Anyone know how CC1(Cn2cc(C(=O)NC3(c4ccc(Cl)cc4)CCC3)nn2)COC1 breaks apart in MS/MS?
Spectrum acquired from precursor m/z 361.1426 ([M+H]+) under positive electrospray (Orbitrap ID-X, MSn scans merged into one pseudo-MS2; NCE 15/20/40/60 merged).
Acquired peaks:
165.0466/100, 197.1033/93, 137.0152/54, 130.0776/40, 125.0152/39, 102.0463/28, 43.0179/25, 129.0698/19, 128.0620/15, 115.0542/15, 75.0229/13, 198.0873/10, 89.0385/9, 129.0447/9, 119.0491/8, 67.0542/8, 85.0648/7, 41.0386/7, 96.0192/7, 68.0130/7
